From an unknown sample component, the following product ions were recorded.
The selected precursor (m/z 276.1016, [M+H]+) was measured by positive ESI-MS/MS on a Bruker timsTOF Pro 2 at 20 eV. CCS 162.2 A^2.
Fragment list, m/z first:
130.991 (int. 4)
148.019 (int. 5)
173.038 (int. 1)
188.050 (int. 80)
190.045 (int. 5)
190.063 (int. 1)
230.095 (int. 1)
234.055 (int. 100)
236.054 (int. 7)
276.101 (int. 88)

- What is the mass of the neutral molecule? 275.0940
- What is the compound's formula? C10H17N3O4S
- Moieties: carboxylic acid, sulfonamide, pyrazole
- Output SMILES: CC(C)n1cc(S(=O)(=O)NC(C)(C)C(=O)O)cn1
